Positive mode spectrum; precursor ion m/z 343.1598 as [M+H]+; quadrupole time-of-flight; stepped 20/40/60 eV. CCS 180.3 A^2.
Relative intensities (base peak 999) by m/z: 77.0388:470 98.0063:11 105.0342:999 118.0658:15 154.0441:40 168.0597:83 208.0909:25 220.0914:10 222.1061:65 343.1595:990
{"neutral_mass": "342.1514", "precursor_ion": "C18H23N4OS+", "fragments": "222.1061 C11H16N3S+; 168.0597 C7H10N3S+; 154.0441 C6H8N3S+; 105.0342 C7H5O+; 77.0388 C6H5+", "diagnostic_ions": "105.0342 = benzoyl, 77.0388 = phenyl", "formula": "C18H22N4OS", "rdbe": "10", "groups": "amide; aniline nitrogen; thioether; benzene ring; piperidine", "smiles": "CSc1cncc(N2CCCC(CNC(=O)c3ccccc3)C2)n1"}
